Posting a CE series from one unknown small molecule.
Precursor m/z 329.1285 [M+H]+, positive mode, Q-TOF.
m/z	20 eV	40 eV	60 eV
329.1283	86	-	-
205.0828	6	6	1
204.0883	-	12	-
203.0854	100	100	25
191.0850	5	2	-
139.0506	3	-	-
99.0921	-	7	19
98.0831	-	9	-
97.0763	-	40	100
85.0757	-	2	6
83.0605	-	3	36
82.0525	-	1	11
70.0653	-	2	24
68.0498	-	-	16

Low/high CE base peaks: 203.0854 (C8H15N2O2S+) / 97.0763 (C5H9N2+).
Q: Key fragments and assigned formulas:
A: 203.0854 C8H15N2O2S+; 99.0921 C5H11N2+; 97.0763 C5H9N2+; 83.0605 C4H7N2+; 82.0525 C4H6N2+; 70.0653 C4H8N+; 68.0498 C4H6N+
Q: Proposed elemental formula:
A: C13H20N4O4S
Q: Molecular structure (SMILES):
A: Cc1cc(NC(=O)CN2CCN(S(=O)(=O)C3CC3)CC2)no1
Q: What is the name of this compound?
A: 2-[4-(cyclopropanesulfonyl)piperazin-1-yl]-N-(5-methyl-1,2-oxazol-3-yl)acetamide
